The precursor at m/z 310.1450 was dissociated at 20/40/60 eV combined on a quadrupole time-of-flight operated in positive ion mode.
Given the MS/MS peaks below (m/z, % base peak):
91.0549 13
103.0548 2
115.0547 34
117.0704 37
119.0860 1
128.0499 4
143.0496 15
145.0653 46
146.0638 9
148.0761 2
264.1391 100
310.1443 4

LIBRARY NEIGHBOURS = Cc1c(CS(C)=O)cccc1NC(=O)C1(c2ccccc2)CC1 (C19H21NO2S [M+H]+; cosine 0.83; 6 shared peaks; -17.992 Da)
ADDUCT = [M+H]+
CANDIDATE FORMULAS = C13H21F2NO5 (-3.4 ppm), C10H24N5O2PS (-3.6 ppm), C19H19NO3 (+4.0 ppm), C14H25F2NS2 (-6.2 ppm); 30 CHNOPSFCl formulas within 10 ppm
FORMULA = C19H19NO3
FRAGMENTS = 264.1391 C18H18NO+, 145.0653 C10H9O+, 143.0496 C10H7O+, 128.0499 C9H6N+, 117.0704 C9H9+, 115.0547 C9H7+, 91.0549 C7H7+
SMILES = CC(C(=O)O)c1cccc(NC(=O)c2cccc3c2CCC3)c1
